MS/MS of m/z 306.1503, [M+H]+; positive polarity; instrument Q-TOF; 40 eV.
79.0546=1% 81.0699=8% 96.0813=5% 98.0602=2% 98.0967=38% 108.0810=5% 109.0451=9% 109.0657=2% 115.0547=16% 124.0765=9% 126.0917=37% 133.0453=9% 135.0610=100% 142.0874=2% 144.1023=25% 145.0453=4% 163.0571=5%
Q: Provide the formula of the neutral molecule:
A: C17H20FNO3
Q: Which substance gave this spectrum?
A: 1-[4-(4-fluorophenyl)but-3-enoyl]-3-methylpiperidine-4-carboxylic acid
Q: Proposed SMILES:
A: CC1CN(C(=O)CC=Cc2ccc(F)cc2)CCC1C(=O)O
